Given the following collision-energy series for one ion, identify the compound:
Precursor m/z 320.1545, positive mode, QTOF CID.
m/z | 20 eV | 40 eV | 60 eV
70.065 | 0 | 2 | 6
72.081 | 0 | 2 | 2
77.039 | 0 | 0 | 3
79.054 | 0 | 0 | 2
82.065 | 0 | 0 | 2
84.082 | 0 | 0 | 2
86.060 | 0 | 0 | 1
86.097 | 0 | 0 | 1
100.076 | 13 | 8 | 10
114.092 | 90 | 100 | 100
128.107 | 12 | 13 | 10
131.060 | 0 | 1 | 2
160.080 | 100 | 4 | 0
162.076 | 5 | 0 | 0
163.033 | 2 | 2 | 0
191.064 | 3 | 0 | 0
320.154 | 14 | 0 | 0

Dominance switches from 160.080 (C7H14NOS+) to 114.092 (C6H12NO+) across the collision energy range.
ADDUCT: [M+H]+
FORMULA: C15H21N5OS
SMILES: Cc1cccc(-n2nnnc2SCCN2CCOCC2C)c1
